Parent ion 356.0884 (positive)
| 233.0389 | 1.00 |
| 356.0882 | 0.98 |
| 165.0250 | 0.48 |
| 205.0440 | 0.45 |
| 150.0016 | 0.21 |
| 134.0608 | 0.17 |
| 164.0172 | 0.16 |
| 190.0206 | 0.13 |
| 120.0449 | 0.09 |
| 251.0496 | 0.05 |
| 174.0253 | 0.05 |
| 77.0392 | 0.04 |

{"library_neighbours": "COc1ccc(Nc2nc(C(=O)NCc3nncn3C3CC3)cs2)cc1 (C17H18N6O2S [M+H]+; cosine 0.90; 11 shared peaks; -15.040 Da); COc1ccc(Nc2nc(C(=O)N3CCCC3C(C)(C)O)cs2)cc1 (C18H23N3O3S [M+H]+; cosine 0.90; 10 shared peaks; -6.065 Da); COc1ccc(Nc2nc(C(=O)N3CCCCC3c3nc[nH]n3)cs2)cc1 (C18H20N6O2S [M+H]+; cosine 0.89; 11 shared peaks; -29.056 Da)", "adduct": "[M+H]+", "neutral_mass": "355.0802", "formula": "C15H15F2N3O3S", "fragments": "134.0608 C5H9FNO2+, 120.0449 C7H6NO+, 77.0392 C3H6FO+", "rdbe": "9", "groups": "amide; methoxy; aniline nitrogen; benzene ring; thiazole", "smiles": "COc1ccc(Nc2nc(C(=O)N3CC(OC(F)F)C3)cs2)cc1", "instrument": "Bruker timsTOF Pro 2", "collision_energy": "stepped 20/40/60 eV", "ccs": "183.1"}
